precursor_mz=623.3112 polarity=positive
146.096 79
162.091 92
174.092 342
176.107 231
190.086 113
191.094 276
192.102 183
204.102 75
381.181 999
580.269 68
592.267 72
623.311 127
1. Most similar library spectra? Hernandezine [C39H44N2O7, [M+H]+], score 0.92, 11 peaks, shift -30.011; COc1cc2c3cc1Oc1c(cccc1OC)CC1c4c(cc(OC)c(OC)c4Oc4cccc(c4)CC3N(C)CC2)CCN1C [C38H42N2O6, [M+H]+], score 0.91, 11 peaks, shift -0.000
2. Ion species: [M+H]+
3. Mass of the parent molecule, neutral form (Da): 622.3043
4. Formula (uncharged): C38H42N2O6
5. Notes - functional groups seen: methoxy; tertiary amine; benzene ring
6. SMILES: COc1ccc2cc1Oc1ccc(cc1)CC1c3cc(c(OC)cc3CCN1C)Oc1c(OC)c(OC)cc3c1C(C2)N(C)CC3
7. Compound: Pheanthine
8. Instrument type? Orbitrap ID-X
9. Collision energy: NCE 45
